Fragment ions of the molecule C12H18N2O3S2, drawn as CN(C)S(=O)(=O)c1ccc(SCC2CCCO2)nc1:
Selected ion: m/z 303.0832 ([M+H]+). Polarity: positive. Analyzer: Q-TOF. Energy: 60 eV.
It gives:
111.0139 999
78.0339 417
85.0107 306
112.0220 257
123.0140 208
110.0058 183
108.0114 171
148.0226 139
128.0164 137
100.0212 134
117.0583 116
67.0543 111
CCS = 167.7
